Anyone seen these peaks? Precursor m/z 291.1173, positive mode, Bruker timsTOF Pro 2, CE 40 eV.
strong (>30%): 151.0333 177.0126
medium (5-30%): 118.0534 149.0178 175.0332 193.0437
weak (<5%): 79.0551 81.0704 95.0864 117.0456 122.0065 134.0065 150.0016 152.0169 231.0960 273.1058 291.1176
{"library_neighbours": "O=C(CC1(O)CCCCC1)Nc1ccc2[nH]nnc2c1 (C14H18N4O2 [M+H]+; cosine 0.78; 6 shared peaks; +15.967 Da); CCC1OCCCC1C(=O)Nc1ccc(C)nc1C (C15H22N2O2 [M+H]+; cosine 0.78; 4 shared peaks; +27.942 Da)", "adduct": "[M+H]+", "formula": "C15H18N2O2S", "precursor_ion": "C15H19N2O2S+", "smiles": "O=C(CC1(O)CCCCC1)Nc1ccc2sncc2c1"}
